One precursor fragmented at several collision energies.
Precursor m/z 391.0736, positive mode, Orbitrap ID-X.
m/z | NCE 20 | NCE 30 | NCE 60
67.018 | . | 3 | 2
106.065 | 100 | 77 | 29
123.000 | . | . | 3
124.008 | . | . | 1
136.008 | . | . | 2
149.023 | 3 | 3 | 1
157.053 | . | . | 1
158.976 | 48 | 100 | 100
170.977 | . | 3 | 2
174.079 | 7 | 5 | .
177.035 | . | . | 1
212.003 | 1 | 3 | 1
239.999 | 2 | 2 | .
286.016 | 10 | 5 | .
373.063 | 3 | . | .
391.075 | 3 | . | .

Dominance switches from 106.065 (C7H8N+) to 158.976 (C7H5Cl2+) across the collision energy range.
Question: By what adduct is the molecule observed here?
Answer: [M+H]+
Question: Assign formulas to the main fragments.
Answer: 158.976 C7H5Cl2+, 106.065 C7H8N+
Question: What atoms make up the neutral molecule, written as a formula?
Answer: C18H16Cl2N4O2
Question: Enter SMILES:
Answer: Cc1c(C(=O)Nc2ccc(CO)cc2)nnn1Cc1ccc(Cl)c(Cl)c1
Question: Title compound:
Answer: SCD inhibitor 1
